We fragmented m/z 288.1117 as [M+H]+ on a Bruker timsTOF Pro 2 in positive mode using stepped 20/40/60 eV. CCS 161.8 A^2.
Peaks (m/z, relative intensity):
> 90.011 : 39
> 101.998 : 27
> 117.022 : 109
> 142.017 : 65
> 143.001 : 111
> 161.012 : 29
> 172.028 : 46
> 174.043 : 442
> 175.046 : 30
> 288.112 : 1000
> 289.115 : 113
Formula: C12H18ClN3O3
Smiles: COc1ncc(Cl)c(N(C)CC2(O)CCOCC2)n1
